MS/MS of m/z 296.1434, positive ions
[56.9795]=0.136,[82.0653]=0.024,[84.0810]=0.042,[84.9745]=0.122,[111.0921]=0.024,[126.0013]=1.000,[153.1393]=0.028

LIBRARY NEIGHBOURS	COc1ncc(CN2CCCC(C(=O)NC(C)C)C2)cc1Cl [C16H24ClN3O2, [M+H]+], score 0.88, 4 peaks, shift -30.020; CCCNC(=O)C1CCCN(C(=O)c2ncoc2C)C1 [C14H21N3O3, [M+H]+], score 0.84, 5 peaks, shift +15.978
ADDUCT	[M+H]+
NEUTRAL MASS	295.1354
FORMULA	C14H21N3O2S
FRAGMENTS	126.0013 C5H4NOS+, 84.0810 C5H10N+
DIAGNOSTIC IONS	84.0810 = tetrahydropyridinium (piperidine type)
SMILES	CCCNC(=O)C1CCCN(C(=O)c2csnc2C)C1
INSTRUMENT	Orbitrap ID-X
COLLISION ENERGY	NCE 60
